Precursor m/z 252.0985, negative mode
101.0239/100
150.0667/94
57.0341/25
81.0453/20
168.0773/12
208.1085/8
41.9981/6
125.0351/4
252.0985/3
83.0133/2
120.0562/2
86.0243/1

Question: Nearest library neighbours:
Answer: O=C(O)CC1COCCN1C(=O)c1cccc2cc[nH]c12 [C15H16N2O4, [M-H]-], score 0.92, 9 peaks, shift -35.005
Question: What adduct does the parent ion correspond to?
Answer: [M-H]-
Question: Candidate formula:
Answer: C11H15N3O4
Question: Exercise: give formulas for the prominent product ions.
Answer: 208.1085 C10H14N3O2-; 168.0773 C7H10N3O2-; 150.0667 C7H8N3O-; 101.0239 C4H5O3-; 81.0453 C4H5N2-; 57.0341 C3H5O-; 41.9981 CNO-
Question: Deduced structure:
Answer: Cc1cn[nH]c1C(=O)N1CCOCC1CC(=O)O
Question: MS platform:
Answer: Orbitrap ID-X
Question: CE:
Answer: 30% (normalized)
